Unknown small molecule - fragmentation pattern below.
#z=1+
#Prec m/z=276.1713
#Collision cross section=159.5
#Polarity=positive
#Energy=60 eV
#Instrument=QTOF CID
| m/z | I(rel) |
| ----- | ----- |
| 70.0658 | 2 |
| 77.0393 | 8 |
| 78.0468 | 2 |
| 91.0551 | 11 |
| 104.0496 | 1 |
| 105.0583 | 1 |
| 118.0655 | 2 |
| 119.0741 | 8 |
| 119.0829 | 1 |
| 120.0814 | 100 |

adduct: [M+H]+
formula: C15H21N3O2
smiles: CC(=O)N(C)c1ccc(CNC(=O)C2CCCN2)cc1
